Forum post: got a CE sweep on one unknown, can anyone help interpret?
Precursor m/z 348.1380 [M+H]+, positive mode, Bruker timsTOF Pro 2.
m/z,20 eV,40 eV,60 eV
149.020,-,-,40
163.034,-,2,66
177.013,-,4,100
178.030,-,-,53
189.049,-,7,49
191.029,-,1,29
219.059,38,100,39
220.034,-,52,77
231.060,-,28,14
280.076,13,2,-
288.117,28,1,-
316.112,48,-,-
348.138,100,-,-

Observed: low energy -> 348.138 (C17H22N3O3S+) base peak; high energy -> 177.013 (C8H5N2OS+) base peak.
Fragments	316.112 C16H18N3O2S+, 288.117 C15H18N3OS+, 280.076 C12H14N3O3S+, 191.029 C9H7N2OS+, 177.013 C8H5N2OS+, 163.034 C8H7N2S+
Formula	C17H21N3O3S
Name	1-[4-methoxy-2-(methoxymethyl)-5-methylthieno[2,3-d]pyrimidine-6-carbonyl]-1-azaspiro[3.3]heptane
Smiles	COCc1nc(OC)c2c(C)c(C(=O)N3CCC34CCC4)sc2n1
